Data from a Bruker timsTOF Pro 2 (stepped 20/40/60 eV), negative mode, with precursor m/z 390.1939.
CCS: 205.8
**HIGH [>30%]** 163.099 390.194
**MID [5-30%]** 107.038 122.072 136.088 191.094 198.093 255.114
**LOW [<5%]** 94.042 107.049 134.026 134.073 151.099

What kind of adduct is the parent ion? [M-H]-. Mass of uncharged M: 391.2008. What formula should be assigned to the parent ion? C22H24N5O2-. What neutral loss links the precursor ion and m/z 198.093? C9H12N4O. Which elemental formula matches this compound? C22H25N5O2. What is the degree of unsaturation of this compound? 13. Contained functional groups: amide, tertiary amine, benzene ring, piperidine. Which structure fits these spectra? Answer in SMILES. Cc1cccc(Oc2ccc(NC(=O)CN3CCCC(c4nnc[nH]4)C3)cc2)c1.
